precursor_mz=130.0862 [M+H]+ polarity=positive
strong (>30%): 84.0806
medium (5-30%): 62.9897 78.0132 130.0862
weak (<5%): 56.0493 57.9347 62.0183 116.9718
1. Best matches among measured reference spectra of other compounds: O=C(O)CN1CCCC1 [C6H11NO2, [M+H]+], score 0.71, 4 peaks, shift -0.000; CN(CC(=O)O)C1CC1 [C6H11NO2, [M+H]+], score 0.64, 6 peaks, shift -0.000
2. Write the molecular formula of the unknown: C6H11NO2
3. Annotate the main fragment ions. 84.0806 C5H10N+
4. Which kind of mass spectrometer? Orbitrap ID-X
5. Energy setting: NCE 30%
